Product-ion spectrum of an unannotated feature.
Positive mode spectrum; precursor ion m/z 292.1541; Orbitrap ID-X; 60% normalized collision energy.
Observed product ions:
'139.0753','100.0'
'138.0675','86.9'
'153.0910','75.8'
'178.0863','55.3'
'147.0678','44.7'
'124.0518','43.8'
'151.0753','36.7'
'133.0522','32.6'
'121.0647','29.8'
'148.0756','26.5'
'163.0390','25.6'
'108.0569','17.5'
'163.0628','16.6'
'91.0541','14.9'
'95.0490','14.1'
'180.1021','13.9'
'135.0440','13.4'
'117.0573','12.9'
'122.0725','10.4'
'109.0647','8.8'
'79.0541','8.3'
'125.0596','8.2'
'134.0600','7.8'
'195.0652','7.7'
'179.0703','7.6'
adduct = [M+H]+
formula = C16H21NO4
smiles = COc1cc(OC)cc(C(C(=O)O)N2CC=C(C)CC2)c1
